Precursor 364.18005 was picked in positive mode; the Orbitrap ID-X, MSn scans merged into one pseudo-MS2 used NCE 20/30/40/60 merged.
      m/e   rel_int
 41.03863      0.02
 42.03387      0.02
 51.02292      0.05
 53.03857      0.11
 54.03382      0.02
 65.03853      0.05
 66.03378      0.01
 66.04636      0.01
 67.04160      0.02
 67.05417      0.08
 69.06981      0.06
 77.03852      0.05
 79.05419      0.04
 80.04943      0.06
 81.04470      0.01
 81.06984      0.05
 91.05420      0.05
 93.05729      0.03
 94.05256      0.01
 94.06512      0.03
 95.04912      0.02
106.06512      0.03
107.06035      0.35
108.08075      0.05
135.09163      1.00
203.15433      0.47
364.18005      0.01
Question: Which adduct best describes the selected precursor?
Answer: [M+H]+
Question: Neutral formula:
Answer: C17H25N5O2S
Question: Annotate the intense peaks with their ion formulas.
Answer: 203.15433 C13H19N2+, 135.09163 C8H11N2+, 53.03857 C4H5+
Question: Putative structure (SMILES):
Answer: Cn1cnc(S(=O)(=O)NCc2nn(C3CCCC3)c3c2CCCC3)c1
